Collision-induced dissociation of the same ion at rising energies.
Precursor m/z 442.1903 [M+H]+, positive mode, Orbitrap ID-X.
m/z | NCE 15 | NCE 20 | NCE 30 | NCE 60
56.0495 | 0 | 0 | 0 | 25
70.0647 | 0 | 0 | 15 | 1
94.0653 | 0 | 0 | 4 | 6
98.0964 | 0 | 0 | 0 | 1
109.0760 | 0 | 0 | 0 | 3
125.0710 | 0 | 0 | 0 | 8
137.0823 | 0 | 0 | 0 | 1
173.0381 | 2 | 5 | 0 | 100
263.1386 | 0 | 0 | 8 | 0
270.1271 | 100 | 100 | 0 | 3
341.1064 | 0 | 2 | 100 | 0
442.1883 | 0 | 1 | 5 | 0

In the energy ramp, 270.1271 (C12H20N3O2S+) starts as the base peak and 173.0381 (C6H9N2O2S+) ends as it.
FRAGMENTS	270.1271 C12H20N3O2S+; 173.0381 C6H9N2O2S+; 70.0647 C4H8N+; 56.0495 C3H6N+
FORMULA	C22H27N5O3S
SMILES	c1cccc(-c2cc(OCC3CCN(S(=O)(=O)c4c(C)nn(C)c4C)CC3)ncn2)c1
